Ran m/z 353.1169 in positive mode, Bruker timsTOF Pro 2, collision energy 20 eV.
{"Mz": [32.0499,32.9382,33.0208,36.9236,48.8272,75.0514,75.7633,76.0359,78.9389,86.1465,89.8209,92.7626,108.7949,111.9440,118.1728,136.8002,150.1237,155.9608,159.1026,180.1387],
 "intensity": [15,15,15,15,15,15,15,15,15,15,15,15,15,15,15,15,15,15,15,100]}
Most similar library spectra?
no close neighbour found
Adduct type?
[M+H]+
Exact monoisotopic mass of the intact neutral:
352.1093
Possible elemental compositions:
C16H20N2O5S (+0.9 ppm), C12H23ClF2O7 (-1.2 ppm), C9H14F6N6O2 (+3.9 ppm), C19H22ClFOS (+9.2 ppm), C11H18F2N6O3S (-9.4 ppm); 103 CHNOPSFCl formulas within 10 ppm
Based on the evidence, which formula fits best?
C16H20N2O5S
Index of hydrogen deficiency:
8
What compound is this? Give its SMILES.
O=C(O)C1CCCN(S(=O)(=O)C2CN(C(=O)c3ccccc3)C2)C1
